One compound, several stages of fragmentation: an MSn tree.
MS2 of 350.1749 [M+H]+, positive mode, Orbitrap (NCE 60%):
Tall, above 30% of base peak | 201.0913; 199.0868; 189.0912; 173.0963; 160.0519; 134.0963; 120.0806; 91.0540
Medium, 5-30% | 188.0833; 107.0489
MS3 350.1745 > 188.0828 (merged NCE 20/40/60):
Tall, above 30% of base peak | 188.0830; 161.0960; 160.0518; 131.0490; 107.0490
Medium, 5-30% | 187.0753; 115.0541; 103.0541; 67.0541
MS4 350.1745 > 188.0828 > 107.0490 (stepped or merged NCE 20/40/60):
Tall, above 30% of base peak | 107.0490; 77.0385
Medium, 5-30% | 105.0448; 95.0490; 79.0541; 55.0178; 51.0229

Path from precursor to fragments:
C22H24NO3+ -(C10H12NO)-> C12H12O2+
- Elemental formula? C22H23NO3
- 2D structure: Cc1ccc(C)c(NC(=O)COc2ccc3oc4c(c3c2)CCCC4)c1
